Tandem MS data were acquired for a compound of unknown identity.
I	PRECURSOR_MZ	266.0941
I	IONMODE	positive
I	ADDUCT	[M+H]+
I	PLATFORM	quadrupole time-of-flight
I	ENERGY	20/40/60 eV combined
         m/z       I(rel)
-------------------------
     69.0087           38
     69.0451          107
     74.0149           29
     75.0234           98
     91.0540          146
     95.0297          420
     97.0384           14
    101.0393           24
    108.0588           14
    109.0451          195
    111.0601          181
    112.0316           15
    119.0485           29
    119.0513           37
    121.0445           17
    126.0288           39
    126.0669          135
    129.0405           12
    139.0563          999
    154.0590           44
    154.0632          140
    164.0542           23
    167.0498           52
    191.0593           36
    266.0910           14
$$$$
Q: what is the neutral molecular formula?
C12H12FN3O3
Q: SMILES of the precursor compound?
Cc1nonc1NC(=O)C(C)Oc1ccc(F)cc1
